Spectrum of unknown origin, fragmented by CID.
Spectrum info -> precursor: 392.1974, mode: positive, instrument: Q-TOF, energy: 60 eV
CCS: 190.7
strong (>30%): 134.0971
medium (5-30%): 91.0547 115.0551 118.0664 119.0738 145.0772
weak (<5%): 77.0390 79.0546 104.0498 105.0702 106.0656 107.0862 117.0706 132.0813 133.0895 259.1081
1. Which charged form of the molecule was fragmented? [M+H]+
2. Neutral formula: C23H25N3O3
3. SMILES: c1ccc(-n2cc(C3OCCC3C(=O)Nc3cc(CO)c(C)cc3C)cn2)cc1
